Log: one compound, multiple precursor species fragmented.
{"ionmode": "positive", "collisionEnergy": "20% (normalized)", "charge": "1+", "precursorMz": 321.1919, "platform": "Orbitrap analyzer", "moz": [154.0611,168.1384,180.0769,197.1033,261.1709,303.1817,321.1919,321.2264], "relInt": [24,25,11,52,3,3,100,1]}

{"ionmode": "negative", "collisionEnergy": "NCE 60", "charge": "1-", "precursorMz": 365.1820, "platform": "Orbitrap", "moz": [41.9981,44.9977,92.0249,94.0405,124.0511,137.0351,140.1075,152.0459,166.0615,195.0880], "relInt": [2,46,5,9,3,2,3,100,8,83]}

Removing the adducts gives 320.1846 from 321.1919 as [M+H]+, 320.1838 from 365.1820 as [M+HCOO]-.
Give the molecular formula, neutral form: C16H24N4O3
Label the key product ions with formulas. from the [M+H]+ precursor, 197.1033 C8H13N4O2+; 180.0769 C8H10N3O2+; 168.1384 C10H18NO+; 154.0611 C6H8N3O2+
2D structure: COC(=O)c1nccc(NCCNC(=O)CC2CCCCC2)n1
